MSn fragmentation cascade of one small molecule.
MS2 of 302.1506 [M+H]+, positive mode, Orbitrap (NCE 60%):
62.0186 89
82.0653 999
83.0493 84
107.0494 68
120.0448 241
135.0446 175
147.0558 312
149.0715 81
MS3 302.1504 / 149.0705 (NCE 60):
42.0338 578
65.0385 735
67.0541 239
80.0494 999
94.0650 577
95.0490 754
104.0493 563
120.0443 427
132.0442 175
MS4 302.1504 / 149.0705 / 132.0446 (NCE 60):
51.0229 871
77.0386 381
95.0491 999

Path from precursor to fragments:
C16H20N3O3+, minus C8H11NO2 gives C8H9N2O+, minus H3N gives C8H6NO+
- Neutral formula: C16H19N3O3
- SMILES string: c1ccc2c(c1)OCC(c1noc(CC3CCNCC3)n1)O2
